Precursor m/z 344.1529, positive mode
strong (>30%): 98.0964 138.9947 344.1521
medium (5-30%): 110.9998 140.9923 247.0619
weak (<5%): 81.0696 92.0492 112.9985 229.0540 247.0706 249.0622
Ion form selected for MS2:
[M+H]+
Assigned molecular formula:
C19H22ClN3O
Proposed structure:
O=C(c1ccccc1Cl)N(Cc1ccccn1)C1CCCNCC1
Which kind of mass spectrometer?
Bruker timsTOF Pro 2
Collision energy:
20/40/60 eV combined
Collision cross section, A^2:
176.8
